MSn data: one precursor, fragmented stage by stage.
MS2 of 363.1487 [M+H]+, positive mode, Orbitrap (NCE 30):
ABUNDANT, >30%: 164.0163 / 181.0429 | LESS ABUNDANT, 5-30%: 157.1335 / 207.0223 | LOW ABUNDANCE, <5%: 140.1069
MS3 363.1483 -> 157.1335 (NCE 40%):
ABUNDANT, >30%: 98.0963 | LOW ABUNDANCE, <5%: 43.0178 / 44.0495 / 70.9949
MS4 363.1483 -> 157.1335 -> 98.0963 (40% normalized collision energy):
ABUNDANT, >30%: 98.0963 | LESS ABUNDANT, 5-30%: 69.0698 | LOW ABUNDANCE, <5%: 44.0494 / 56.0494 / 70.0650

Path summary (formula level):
C17H23N4O3S+ -(C9H6N2O2S)-> C8H17N2O+ -(C2H5NO)-> C6H12N+
Formula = C17H22N4O3S
Smiles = CC(=O)N1CCC(CNC(=O)NCc2csc(-c3ccco3)n2)CC1
